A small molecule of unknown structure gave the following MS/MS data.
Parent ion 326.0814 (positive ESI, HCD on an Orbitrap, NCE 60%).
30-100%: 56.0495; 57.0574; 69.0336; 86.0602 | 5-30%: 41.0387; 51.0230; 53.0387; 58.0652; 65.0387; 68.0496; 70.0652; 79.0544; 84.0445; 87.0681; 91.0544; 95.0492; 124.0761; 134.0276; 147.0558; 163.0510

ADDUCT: [M+H]+
FORMULA: C13H15N3O5S
SMILES: O=S(=O)(c1ccc(-c2nnc(C3CC3)o2)o1)N1CCOCC1
NAME: 4-{[5-(5-CYCLOPROPYL-1,3,4-OXADIAZOL-2-YL)FURAN-2-YL]SULFONYL}MORPHOLINE
